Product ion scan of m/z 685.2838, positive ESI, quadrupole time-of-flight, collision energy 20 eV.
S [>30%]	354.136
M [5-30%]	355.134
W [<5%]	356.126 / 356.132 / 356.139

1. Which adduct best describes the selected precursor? [2M+Na]+
2. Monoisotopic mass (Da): 331.1467
3. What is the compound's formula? C16H21N5OS
4. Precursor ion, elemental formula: C32H42N10NaO2S2+
5. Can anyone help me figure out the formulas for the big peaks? 354.136 C16H21N5NaOS+
